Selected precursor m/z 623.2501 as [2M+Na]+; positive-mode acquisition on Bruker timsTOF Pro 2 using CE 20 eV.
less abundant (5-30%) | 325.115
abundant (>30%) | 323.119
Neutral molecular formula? C17H20N2OS. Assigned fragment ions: 323.119 C17H20N2NaOS+.
